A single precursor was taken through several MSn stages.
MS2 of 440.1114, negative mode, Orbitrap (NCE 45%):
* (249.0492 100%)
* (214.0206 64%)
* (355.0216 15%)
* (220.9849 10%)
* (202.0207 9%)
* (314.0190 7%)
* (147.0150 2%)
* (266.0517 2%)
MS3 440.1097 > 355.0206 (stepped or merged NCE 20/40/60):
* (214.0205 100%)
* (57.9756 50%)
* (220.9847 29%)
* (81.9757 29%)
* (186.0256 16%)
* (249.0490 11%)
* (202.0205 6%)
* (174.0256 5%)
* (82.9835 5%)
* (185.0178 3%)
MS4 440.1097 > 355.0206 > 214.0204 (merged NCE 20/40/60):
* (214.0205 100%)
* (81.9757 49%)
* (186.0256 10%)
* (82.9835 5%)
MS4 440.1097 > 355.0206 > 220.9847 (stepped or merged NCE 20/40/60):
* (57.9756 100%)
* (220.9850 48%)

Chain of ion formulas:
C22H22N3O3S2- -(C5H11N)-> C17H11N2O3S2- -(C6H5O2S)-> C11H6N2OS-
C22H22N3O3S2- -(C5H11N)-> C17H11N2O3S2- -(C8H6O2)-> C9H5N2OS2-
PRECURSOR_TYPE: [M-H]-. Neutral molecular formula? C22H23N3O3S2. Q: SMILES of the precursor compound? c1(SCC(=O)N2CCCCC2)nc(-c2ccccc2)[nH]c1S(=O)(=O)c1ccccc1.
